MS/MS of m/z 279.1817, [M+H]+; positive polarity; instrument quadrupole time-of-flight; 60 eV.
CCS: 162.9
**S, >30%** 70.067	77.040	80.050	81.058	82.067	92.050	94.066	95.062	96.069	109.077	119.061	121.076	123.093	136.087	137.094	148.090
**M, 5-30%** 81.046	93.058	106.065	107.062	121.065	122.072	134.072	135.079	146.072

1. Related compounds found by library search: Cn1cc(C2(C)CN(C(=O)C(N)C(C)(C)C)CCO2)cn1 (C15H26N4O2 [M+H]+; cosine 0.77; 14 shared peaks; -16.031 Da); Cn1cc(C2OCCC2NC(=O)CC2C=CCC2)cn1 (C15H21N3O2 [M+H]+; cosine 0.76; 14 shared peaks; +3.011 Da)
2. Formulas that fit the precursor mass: C14H22N4O2 (+0.5 ppm), C13H26O6 (+5.3 ppm), C12H21F3N4 (+9.3 ppm); 8 CHNOPSFCl formulas within 10 ppm
3. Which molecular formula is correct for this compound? C14H22N4O2
4. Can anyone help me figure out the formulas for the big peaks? 109.077 C6H9N2+, 95.062 C5H7N2+, 70.067 C4H8N+
5. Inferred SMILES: Cn1cc(C2(C)CN(C(=O)CNC3CC3)CCO2)cn1
